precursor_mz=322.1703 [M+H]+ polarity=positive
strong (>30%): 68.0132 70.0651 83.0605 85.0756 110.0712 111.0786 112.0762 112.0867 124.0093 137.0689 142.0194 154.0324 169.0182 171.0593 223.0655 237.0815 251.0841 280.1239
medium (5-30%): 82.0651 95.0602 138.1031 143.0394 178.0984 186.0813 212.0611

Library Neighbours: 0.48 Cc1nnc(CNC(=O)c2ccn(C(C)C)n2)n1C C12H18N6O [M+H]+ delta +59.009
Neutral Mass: 321.1623
Formula: C15H23N5OS
Fragments: 237.0815 C10H13N4OS+; 223.0655 C9H11N4OS+; 83.0605 C4H7N2+
Smiles: CCCc1cc(=O)n2nc(N3CCN(C(C)C)CC3)sc2n1
Instrument: Bruker timsTOF Pro 2
Collision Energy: 60 eV
Ccs: 180.2
